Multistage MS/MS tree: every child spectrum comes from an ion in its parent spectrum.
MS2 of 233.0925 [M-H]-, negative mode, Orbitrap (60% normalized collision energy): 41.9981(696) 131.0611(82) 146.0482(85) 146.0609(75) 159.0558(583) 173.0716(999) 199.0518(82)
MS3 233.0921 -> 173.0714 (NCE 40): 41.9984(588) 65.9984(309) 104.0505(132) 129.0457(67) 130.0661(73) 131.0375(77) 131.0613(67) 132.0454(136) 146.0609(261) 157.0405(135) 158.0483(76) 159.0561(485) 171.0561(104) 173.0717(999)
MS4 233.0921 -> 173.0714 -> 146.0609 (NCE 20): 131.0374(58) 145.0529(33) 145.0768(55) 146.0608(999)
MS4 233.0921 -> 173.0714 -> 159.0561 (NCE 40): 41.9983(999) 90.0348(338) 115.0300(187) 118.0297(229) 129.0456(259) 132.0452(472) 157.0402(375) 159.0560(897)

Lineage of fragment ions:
C12H13N2O3- -(C2H4O2)-> C10H9N2O- -(CHN)-> C9H8NO-
C12H13N2O3- -(C2H4O2)-> C10H9N2O- -(CH2)-> C9H7N2O-
Question: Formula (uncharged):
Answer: C12H14N2O3
Question: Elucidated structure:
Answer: Cc1nc2onc(C)c2c(C)c1CCC(=O)O
